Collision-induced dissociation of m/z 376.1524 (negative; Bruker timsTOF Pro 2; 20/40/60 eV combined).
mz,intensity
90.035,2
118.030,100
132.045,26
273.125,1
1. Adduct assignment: [M+HCOO]-
2. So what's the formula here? C17H21N3O4
3. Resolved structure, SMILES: CNC(=O)C1(COC)CCCN1C(=O)COc1ccccc1C#N
